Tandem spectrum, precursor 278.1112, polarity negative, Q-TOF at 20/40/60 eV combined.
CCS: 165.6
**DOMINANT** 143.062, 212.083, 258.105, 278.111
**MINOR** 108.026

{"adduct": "[M-H]-", "neutral_mass": "279.1183", "candidate_formulas": "C6H17ClF3N7 (-0.5 ppm), C14H15F2N3O (+0.6 ppm), C9H13N9O2 (-2.7 ppm), C17H14FN3 (+4.7 ppm), C13H20ClF2NO (-6.0 ppm); 18 CHNOPSFCl formulas within 10 ppm", "formula": "C14H15F2N3O", "fragments": "258.105 C14H13FN3O-; 212.083 C12H10N3O-; 143.062 C9H7N2-", "smiles": "CC(F)(F)C(=O)NCCNc1ccc2ccccc2n1"}
